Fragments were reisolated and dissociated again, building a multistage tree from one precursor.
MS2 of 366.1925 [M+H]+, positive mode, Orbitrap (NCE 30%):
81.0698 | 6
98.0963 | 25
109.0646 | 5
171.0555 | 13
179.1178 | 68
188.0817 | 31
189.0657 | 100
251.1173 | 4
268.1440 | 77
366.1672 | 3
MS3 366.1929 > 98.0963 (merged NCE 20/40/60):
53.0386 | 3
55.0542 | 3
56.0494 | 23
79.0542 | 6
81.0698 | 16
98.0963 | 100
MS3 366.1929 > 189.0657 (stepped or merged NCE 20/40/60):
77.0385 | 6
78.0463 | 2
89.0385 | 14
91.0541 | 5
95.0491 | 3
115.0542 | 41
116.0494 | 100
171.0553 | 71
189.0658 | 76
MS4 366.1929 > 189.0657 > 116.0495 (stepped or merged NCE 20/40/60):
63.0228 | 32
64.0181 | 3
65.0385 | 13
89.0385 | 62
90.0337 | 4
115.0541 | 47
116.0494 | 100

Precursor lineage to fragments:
C20H24N5O2+ -(C14H12N4O2)-> C6H12N+
C20H24N5O2+ -(C10H15N3)-> C10H9N2O2+
Q: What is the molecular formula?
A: C20H23N5O2
Q: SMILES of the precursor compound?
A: CCc1noc(C2(NC(=O)c3cc(-c4ccccc4)n[nH]3)CCCCC2)n1
Q: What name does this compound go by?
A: N-[1-(3-ETHYL-1,2,4-OXADIAZOL-5-YL)CYCLOHEXYL]-3-PHENYL-1H-PYRAZOLE-5-CARBOXAMIDE
